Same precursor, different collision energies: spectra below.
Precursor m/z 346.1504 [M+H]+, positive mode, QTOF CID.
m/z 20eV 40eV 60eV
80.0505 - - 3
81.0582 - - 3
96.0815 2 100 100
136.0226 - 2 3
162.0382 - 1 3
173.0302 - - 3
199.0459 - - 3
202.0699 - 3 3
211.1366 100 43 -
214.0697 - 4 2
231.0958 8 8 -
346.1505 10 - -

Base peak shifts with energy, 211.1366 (C10H16FN4+) first, then 96.0815 (C6H10N+) at the top of the ramp.
Fragments	211.1366 C10H16FN4+, 96.0815 C6H10N+
Formula	C17H20FN5S
Smiles	FCCn1ncnc1CN1CCCCC1c1nc2ccccc2s1
